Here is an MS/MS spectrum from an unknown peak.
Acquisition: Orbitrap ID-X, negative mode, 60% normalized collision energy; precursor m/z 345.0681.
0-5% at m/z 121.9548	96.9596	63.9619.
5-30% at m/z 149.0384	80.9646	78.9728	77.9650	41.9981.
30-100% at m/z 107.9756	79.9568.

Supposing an [M-H]- ion, M works out to 345.0681 + 1.0073 = 346.0754 Da.
58 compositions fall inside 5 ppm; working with C14H19ClN2O4S (-0.1 ppm; RDBE 6).
Fragment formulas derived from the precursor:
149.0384 C4H9N2O2S-, loss of C10H9ClO2
79.9568 O3S-, loss of C14H18ClN2O
78.9728 HNO2S-, loss of C14H17ClNO2
77.9650 NO2S-, loss of C14H18ClNO2
Correct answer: C(c1ccc(Cl)cc1)C(CNS(=O)(=O)N1CCCC1)C(=O)O with formula C14H19ClN2O4S
